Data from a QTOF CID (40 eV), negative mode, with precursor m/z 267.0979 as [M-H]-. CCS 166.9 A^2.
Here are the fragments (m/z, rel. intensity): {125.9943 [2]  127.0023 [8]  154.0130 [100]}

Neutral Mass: 268.1046
Formula: C13H17FN2OS
Precursor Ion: C13H16FN2OS-
Fragments: 154.0130 C7H5FNS-, 127.0023 C6H4FS-
Name: N-(cyclopropylmethyl)-2-{[3-fluoro-4-(methylsulfanyl)phenyl]amino}acetamide
Smiles: CSc1ccc(NCC(=O)NCC2CC2)cc1F
